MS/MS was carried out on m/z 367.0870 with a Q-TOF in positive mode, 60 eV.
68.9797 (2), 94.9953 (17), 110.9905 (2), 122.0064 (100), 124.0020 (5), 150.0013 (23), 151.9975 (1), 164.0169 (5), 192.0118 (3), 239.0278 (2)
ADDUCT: [M+H]+
FORMULA: C18H14N4O3S
FRAGMENTS: 192.0118 C9H6NO2S+; 164.0169 C8H6NOS+; 150.0013 C7H4NOS+; 122.0064 C6H4NS+
SMILES: Cc1nnc(-c2ccccc2NC(=O)c2nc(-c3cccs3)oc2C)o1
NAME: 5-methyl-N-[2-(5-methyl-1,3,4-oxadiazol-2-yl)phenyl]-2-(thiophen-2-yl)-1,3-oxazole-4-carboxamide
